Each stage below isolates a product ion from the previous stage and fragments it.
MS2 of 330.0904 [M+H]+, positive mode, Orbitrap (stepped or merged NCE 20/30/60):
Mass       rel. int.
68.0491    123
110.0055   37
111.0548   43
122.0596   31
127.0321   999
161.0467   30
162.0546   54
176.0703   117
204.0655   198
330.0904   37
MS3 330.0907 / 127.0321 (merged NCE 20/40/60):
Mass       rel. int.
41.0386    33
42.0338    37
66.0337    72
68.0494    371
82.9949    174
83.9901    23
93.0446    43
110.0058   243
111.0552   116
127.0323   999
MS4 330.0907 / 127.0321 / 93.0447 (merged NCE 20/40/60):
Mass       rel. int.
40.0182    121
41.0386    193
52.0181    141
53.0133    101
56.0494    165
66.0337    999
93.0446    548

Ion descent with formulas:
C16H16N3O3S+, minus C11H9NO3 gives C5H7N2S+, minus H2S gives C5H5N2+
{"formula": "C16H15N3O3S", "name": "1-(4-methoxyphenyl)-3-[(4-methyl-2-pyrimidinyl)sulfanyl]-2,5-pyrrolidinedione", "smiles": "COc1ccc(N2C(=O)CC(Sc3nccc(C)n3)C2=O)cc1"}
